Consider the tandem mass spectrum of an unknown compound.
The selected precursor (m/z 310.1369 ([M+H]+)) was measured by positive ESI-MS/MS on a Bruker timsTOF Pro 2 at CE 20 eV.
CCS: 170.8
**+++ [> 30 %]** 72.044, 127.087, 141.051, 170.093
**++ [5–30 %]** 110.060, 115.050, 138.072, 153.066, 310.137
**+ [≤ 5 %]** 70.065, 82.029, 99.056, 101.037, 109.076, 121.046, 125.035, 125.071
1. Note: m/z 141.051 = C8H7F2+
2. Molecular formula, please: C15H17F2N3O2
3. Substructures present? urea; benzene ring; aryl fluoride
4. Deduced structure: Fc1ccc(C(C)NC(=O)NCc2cc(CC)no2)cc1F
5. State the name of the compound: 1-[1-(3,4-difluorophenyl)ethyl]-3-[(3-ethyl-1,2-oxazol-5-yl)methyl]urea
